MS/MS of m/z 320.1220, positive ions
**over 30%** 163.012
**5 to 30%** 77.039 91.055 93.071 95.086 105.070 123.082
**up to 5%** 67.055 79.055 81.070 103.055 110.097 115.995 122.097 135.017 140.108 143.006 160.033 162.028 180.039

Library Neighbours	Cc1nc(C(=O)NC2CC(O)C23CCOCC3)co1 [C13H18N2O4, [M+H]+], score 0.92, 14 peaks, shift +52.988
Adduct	[M+H]+
Neutral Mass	319.1144
Candidate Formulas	C8H22FN5O3S2 (-0.3 ppm), C13H16F3N3O3 (+1.1 ppm), C12H21ClF3NO3 (-4.6 ppm), C13H22ClN3O2S (+8.1 ppm), C11H24ClFNO4P (+9.9 ppm); 48 CHNOPSFCl formulas within 10 ppm
Formula	C13H16F3N3O3
Name	N-[(1R,3R)-3-hydroxy-7-oxaspiro[3.5]nonan-1-yl]-5-(trifluoromethyl)-1H-imidazole-4-carboxamide
Smiles	O=C(NC1CC(O)C12CCOCC2)c1nc[nH]c1C(F)(F)F
Instrument	Bruker timsTOF Pro 2
Collision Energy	40 eV
Ccs	164.3
